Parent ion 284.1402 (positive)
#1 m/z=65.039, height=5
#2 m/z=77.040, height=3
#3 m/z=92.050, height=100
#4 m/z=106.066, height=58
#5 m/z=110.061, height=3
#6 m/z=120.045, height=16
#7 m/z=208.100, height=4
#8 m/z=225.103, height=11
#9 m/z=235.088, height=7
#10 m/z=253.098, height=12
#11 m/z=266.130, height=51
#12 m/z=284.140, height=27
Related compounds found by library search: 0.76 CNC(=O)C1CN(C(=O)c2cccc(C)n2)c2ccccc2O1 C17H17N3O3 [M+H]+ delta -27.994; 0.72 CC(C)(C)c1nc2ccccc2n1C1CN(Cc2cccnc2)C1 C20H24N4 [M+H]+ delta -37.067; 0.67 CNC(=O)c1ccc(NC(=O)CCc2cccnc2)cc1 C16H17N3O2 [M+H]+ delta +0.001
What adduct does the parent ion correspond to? [M+H]+
Give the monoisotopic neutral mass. 283.1321
Elemental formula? C16H17N3O2
Predicted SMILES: CNC(=O)Cc1ccc(NC(=O)c2cccc(C)n2)cc1
MS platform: Bruker timsTOF Pro 2
Energy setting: 20/40/60 eV combined
Collision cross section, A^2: 166.9
